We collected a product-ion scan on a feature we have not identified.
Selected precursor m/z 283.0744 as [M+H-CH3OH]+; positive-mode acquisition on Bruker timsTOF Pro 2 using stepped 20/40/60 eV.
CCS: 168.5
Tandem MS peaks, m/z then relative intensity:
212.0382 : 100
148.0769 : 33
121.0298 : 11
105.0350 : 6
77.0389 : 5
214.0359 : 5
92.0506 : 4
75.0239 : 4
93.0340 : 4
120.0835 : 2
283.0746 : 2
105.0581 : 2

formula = C13H18N2O5S
smiles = CCNS(=O)(=O)c1ccc(C(=O)NCCC(=O)OC)cc1
